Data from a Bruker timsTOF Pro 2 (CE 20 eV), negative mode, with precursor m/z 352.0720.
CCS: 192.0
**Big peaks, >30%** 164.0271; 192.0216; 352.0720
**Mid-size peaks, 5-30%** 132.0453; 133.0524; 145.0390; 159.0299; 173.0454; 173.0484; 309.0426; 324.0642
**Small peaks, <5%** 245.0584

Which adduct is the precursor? [M-H]-. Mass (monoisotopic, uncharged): 353.0792. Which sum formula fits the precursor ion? C16H11ClN7O-. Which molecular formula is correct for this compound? C16H12ClN7O. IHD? 14. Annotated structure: Cc1c(C(=O)Nc2ccc3[nH]nnc3c2)nnn1-c1ccccc1Cl. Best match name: N-(1H-1,2,3-benzotriazol-5-yl)-1-(2-chlorophenyl)-5-methyl-1H-1,2,3-triazole-4-carboxamide.
